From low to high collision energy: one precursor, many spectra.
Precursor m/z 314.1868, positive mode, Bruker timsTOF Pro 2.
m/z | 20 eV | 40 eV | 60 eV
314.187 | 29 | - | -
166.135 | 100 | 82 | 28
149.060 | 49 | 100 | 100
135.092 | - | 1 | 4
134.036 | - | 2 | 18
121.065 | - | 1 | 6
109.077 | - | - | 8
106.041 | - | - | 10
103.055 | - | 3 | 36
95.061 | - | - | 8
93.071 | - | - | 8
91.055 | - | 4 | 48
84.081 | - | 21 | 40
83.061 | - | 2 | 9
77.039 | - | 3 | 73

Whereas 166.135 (C9H16N3+) is the most intense fragment under gentle conditions, 149.060 (C9H9O2+) prevails under harsh ones.
Q: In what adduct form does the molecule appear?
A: [M+H]+
Q: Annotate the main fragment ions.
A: 166.135 C9H16N3+; 149.060 C9H9O2+; 103.055 C8H7+; 91.055 C7H7+; 84.081 C5H10N+; 77.039 C6H5+
Q: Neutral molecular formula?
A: C18H23N3O2
Q: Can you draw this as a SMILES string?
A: c1c(CC)ccc(C(=O)N2CCC(c3ccnn3C)CC2)c1O
